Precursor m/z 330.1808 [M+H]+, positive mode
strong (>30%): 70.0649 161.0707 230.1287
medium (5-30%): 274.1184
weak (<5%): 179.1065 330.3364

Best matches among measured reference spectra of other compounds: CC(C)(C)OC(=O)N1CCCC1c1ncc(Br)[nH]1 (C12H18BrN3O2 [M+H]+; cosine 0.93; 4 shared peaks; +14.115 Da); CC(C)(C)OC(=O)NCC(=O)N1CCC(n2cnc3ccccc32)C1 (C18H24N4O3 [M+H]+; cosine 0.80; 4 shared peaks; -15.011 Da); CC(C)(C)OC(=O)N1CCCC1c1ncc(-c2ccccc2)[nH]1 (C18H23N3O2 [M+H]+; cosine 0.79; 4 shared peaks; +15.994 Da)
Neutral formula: C18H23N3O3
Elemental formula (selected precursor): C18H24N3O3+
Inferred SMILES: CC(C)(C)OC(=O)N1CCCC1Cc1nnc(-c2ccccc2)o1
Which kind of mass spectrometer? Orbitrap ID-X
Energy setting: NCE 15%
